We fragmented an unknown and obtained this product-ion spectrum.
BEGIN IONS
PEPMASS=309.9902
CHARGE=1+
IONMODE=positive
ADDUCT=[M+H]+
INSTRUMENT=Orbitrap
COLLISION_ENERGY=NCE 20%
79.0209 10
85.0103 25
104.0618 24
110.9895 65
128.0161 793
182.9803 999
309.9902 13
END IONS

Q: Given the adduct [M+H]+, what is the neutral mass? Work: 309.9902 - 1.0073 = 308.9829 Da.
Elemental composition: C13H12BrNOS, +2.0 ppm, RDBE 8.
Breaking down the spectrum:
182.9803 C8H8Br+, loss of C5H5NOS
128.0161 C5H6NOS+, loss of C8H7Br
110.9895 C5H3OS+, loss of C8H10BrN
Fragmentation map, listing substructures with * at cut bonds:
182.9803 *C(C)c1ccc(Br)cc1
128.0161 *NC(=O)c1cccs1
110.9895 *C(=O)c1cccs1
In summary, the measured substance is c1cc(C(C)NC(=O)c2cccs2)ccc1Br, of composition C13H12BrNOS.
